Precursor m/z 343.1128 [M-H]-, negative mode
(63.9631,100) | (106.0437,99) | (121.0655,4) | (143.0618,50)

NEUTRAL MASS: 344.1195
FORMULA: C18H20N2O3S
NAME: N-ethyl-N-(1H-indol-5-yl)-1-(3-methoxyphenyl)methanesulfonamide
SMILES: CCN(c1ccc2[nH]ccc2c1)S(=O)(=O)Cc1cccc(OC)c1
INSTRUMENT: Bruker timsTOF Pro 2
COLLISION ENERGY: 60 eV
CCS: 175.4
